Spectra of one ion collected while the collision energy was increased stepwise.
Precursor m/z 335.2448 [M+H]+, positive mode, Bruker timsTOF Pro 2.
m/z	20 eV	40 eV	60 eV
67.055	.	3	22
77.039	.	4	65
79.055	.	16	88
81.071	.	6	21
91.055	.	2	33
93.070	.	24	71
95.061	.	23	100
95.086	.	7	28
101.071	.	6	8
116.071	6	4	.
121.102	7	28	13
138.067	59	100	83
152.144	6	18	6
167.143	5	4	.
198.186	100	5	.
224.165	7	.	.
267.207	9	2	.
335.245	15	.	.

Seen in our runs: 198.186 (C12H24NO+) tops the low-energy scan, 95.061 (C5H7N2+) tops the high-energy scan.
Question: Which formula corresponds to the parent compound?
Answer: C18H30N4O2
Question: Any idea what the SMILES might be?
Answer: CCOC1CC(N(C)C(=O)NCCn2cccn2)C12CCCCC2
